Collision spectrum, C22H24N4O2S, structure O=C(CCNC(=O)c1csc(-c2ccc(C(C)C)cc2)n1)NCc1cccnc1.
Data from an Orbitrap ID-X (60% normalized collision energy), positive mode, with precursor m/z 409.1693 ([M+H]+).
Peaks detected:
strong (>30%): 248.0738
medium (5-30%): 202.0683 [C12H12NS+] 160.0212 [C9H6NS+] 109.0757 [C6H9N2+] 92.0491 [C6H6N+] 55.0176 [C3H3O+]
weak (<5%): 163.0863 [C9H11N2O+]
